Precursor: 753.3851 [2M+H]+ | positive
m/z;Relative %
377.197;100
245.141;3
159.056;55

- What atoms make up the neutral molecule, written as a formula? C22H24N4O2
- Anyone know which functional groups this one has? amide, benzene ring, piperazine, imidazole
- Suggested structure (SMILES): Cc1ccc(CC(=O)N2CCN(C(=O)c3ccc4c(c3)ncn4C)CC2)cc1
- Which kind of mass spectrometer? Bruker timsTOF Pro 2
- Energy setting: 20/40/60 eV combined
- Collision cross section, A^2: 262.6
